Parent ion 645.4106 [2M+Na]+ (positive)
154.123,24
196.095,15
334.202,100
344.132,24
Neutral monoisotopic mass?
311.2097
Which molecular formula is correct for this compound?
C17H29NO4
Structure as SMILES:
CC1CCCC(CC(=O)N(CCC(=O)O)C2CCOCC2)C1
Instrument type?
Bruker timsTOF Pro 2
Collision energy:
60 eV
CCS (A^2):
260.9
